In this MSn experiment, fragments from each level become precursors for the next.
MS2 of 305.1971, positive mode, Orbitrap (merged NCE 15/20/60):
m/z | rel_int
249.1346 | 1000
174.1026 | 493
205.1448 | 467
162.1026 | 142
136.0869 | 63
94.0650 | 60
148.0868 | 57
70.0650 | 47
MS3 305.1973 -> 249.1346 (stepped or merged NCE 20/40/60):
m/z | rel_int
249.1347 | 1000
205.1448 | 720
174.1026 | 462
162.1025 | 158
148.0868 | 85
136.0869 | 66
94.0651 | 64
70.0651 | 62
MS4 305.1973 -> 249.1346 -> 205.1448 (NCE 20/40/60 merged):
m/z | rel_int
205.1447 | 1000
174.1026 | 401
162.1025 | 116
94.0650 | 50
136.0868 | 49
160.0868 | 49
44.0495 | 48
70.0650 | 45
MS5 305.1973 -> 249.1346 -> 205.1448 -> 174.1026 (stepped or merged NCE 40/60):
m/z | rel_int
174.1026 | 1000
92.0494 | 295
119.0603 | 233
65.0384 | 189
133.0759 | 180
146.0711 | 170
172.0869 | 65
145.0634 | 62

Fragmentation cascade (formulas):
C16H25N4O2+ -(C4H8)-> C12H17N4O2+ -(CO2)-> C11H17N4+ -(CH5N)-> C10H12N3+
{"adduct": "[M+H]+", "formula": "C16H24N4O2", "smiles": "CN(C(=O)OC(C)(C)C)C1CN(c2cc3c(nn2)CCC3)C1"}
